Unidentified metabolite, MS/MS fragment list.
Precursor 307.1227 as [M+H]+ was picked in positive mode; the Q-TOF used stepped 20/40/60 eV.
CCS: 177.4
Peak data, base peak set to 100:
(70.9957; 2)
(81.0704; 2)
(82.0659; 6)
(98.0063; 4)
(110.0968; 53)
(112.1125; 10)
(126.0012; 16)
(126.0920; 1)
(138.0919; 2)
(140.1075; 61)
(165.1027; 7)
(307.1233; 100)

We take [M+H]+, so the intact neutral weighs 307.1227 - 1.0073 = 306.1154 Da.
Formula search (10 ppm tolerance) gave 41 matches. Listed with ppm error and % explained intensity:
C14H18N4O2S +1.2 ppm, 100%
C11H19FN4O3S -2.5 ppm, 100%
C9H19ClN8S +4.0 ppm, 100%
C11H16F2N4O4 +4.8 ppm, 100%
C16H16F2N2O2 -8.4 ppm, 100%
Fragments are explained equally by C14H18N4O2S and C9H19ClN8S; identified formula C14H18N4O2S (+1.2 ppm, RDBE 8).
So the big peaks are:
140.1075 C8H14NO+, loss of C6H5N3OS
112.1125 C7H14N+, loss of C7H5N3O2S
110.0968 C7H12N+, loss of C7H7N3O2S
98.0063 C4H4NS+, loss of C10H15N3O2
82.0659 C5H8N+, loss of C9H11N3O2S
Fragmentation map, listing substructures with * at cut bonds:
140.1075 *C1CN2CCCCC2CO1
112.1125 *CC1CCCCN1C*
110.0968 *CC1CCCCN1C*
98.0063 *c1scnc1C
Identity: 5-(4-methyl-1,3-thiazol-5-yl)-3-{octahydropyrido[2,1-c][1,4]oxazin-3-yl}-1,2,4-oxadiazole, C14H18N4O2S, structure Cc1ncsc1-c1nc(C2CN3CCCCC3CO2)no1.
